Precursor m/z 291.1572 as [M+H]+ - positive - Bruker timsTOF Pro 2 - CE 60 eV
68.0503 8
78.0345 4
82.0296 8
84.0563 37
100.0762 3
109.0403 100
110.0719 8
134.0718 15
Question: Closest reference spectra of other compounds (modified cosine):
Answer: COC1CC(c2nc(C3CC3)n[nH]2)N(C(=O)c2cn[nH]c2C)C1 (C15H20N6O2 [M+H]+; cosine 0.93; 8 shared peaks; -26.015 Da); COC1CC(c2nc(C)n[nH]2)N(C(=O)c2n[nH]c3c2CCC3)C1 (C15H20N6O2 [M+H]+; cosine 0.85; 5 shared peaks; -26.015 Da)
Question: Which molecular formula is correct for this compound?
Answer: C13H18N6O2
Question: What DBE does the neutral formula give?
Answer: 8
Question: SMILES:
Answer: COC1CC(c2nc(C)n[nH]2)N(C(=O)c2cn[nH]c2C)C1
Question: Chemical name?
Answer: 5-[(2S,4R)-4-methoxy-1-(5-methyl-1H-pyrazole-4-carbonyl)pyrrolidin-2-yl]-3-methyl-1H-1,2,4-triazole
